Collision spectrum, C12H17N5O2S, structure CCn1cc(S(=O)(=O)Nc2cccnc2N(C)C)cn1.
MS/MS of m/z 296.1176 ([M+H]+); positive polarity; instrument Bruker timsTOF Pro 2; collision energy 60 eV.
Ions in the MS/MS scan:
1) 67.042   3
2) 80.050   24
3) 81.057   14
4) 91.042   4
5) 92.050   2
6) 93.045   8
7) 94.053   10
8) 95.061   5
9) 107.061   19
10) 108.069   100
11) 122.072   12
CCS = 164.2
